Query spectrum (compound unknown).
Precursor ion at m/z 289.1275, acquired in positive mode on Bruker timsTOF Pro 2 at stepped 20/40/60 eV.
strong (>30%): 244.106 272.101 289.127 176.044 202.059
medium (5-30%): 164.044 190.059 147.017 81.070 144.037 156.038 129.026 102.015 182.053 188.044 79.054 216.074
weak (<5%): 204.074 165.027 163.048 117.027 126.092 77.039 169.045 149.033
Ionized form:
[M+H]+
Write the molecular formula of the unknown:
C12H15F3N4O
Structural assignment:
CC1CCC(C(N)=O)CN1c1nccc(C(F)(F)F)n1
